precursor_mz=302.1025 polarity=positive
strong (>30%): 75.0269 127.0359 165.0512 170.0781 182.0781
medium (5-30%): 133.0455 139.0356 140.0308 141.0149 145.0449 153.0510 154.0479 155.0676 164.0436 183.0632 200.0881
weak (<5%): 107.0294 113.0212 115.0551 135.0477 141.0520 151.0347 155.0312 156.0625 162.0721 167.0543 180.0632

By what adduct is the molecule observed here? [M+H]+. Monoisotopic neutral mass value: 301.0948. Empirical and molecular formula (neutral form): C14H17F2NO2S. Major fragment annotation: 200.0881 C10H12F2NO+; 182.0781 C10H10F2N+; 170.0781 C9H10F2N+; 165.0512 C10H7F2+; 153.0510 C9H7F2+; 145.0449 C10H6F+; 127.0359 C7H5F2+; 75.0269 C3H7S+. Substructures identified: amide, thioether, benzene ring, aryl fluoride. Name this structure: rac-N-[(2R,3S)-2-(3,4-difluorophenyl)oxolan-3-yl]-3-(methylsulfanyl)propanamide. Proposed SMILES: CSCCC(=O)NC1CCOC1c1ccc(F)c(F)c1. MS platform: Bruker timsTOF Pro 2. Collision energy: 40 eV. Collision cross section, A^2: 166.5.
